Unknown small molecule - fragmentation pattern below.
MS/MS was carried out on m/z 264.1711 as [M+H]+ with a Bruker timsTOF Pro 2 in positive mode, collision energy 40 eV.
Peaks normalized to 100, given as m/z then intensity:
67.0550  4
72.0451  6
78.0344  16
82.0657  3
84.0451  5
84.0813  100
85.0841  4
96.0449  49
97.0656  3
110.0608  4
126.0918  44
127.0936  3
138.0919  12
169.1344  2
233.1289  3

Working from [M+H]+: M = 264.1711 - 1.0073 = 263.1638 Da.
Considering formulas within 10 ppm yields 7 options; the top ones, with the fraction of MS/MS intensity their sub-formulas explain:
C7H21N9S -0.9 ppm, 43%
C14H21N3O2 +1.7 ppm, 97%
C11H22FN3O3 -2.6 ppm, 65%
C12H26NO3P -4.6 ppm, 64%
C7H18FN9O +7.6 ppm, 90%
The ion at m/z 169.1344 discriminates the candidates: C14H21N3O2 gives C9H17N2O+, while C7H18FN9O offers no subformula.
Assigned: C14H21N3O2; ppm error +1.7; rings + double bonds 6.
Sub-formulas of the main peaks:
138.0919 C8H12NO+, loss of C6H10N2O
126.0918 C7H12NO+, loss of C7H10N2O
96.0449 C5H6NO+, loss of C9H16N2O
84.0813 C5H10N+, loss of C9H12N2O2; tetrahydropyridinium (piperidine type)
78.0344 C5H4N+, loss of C9H18N2O2
Observed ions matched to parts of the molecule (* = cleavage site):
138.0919 *CCC(=O)N1CCC(*)CC1
126.0918 *CC(=O)N1CCC(*)CC1
96.0449 *Oc1ccccn1
84.0813 *C1CCN(*)CC1
Compound: N1(C(=O)CCNC)CCC(Oc2ccccn2)CC1; Formula: C14H21N3O2
